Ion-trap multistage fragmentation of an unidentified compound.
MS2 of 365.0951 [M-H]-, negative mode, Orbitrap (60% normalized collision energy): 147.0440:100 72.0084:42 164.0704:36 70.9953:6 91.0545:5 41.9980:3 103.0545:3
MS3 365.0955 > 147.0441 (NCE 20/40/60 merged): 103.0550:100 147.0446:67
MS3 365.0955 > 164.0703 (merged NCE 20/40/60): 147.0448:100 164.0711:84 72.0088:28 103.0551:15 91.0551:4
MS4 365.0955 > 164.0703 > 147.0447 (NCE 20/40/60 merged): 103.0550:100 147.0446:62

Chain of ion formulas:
C20H17N2O3S- -(C11H10N2OS)-> C9H7O2-
1. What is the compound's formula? C20H18N2O3S
2. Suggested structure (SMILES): O=C(Cc1csc(-c2ccccc2)n1)NC(Cc1ccccc1)C(=O)O
